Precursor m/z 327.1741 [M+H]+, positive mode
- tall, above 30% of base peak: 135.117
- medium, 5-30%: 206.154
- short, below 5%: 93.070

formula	C16H26N2O3S
name	N-[2-(1,1-dioxo-1lambda6,2-thiazolidin-2-yl)ethyl]adamantane-1-carboxamide
smiles	O=C(NCCN1CCCS1(=O)=O)C12CC3CC(CC(C3)C1)C2
instrument	Bruker timsTOF Pro 2
collision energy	40 eV
ccs	174.8
